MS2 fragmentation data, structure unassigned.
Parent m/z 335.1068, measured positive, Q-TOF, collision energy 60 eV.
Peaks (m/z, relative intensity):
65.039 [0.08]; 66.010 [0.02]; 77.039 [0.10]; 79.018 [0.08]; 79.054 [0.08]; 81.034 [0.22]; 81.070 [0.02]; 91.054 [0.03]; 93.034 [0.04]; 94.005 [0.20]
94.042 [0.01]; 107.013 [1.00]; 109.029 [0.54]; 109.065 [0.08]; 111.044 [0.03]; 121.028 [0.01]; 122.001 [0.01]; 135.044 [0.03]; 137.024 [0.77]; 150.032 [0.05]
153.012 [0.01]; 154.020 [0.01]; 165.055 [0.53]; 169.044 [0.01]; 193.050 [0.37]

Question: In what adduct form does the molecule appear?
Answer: [M+H]+
Question: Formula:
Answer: C16H18N2O4S
Question: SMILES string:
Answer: COc1cc(C(=O)Nc2nc(C(C)C)cs2)cc2c1OCCO2
